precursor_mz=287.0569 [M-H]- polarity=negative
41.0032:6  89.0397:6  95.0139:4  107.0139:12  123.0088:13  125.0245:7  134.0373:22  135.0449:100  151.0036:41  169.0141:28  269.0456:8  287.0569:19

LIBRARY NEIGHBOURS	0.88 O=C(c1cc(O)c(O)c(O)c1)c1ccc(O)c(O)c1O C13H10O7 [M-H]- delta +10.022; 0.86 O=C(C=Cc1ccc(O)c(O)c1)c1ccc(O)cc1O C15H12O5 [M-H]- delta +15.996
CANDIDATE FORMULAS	C11H9ClN8 (+1.1 ppm), C15H12O6 (+2.7 ppm), C9H8N10S (-4.3 ppm); 24 CHNOPSFCl formulas within 5 ppm
FORMULA	C15H12O6
CLASS	Phenylpropanoids and polyketides > Linear 1,3-diarylpropanoids > Chalcones and dihydrochalcones
NP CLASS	Shikimates and Phenylpropanoids; Flavonoids
SMILES	O=C(C=Cc1ccc(O)c(O)c1)c1ccc(O)c(O)c1O
NAME	Okanin
INSTRUMENT	Orbitrap ID-X, MSn scans merged into one pseudo-MS2
COLLISION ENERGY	NCE 20/30/40/60 merged
